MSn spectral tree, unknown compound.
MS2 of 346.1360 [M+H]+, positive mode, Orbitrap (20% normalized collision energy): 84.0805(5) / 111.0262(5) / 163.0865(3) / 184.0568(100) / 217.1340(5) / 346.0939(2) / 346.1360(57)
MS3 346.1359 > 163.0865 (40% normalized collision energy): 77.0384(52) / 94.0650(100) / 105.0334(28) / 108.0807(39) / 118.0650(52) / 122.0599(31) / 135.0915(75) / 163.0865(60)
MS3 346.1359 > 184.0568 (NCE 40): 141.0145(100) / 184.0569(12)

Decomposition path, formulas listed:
C18H18F2N3O2+ -(C9H7F2NO)-> C9H11N2O+
C18H18F2N3O2+ -(C9H10N2O)-> C9H8F2NO+
Deduce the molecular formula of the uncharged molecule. C18H17F2N3O2
Structure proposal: Cc1nn(CCNC(=O)c2c(F)cccc2F)c(C)c1-c1ccco1
